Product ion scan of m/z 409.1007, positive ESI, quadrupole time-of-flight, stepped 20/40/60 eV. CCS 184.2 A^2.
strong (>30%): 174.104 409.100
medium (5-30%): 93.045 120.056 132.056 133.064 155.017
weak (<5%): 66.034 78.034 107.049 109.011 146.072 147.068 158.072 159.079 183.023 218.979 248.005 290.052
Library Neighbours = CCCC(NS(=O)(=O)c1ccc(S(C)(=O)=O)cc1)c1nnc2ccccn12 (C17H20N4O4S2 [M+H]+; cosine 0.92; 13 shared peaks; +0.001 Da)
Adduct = [M+H]+
Neutral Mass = 408.0926
Candidate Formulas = C14H21FN4O5S2 (-0.8 ppm), C17H20N4O4S2 (+2.0 ppm), C18H23Cl2FO5 (+6.8 ppm), C21H22Cl2O4 (+9.6 ppm), C19H21O8P (-9.8 ppm); 226 CHNOPSFCl formulas within 10 ppm
Formula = C17H20N4O4S2
Smiles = c12ccccn1c(C(CCC)NS(=O)(=O)c1cccc(S(C)(=O)=O)c1)nn2
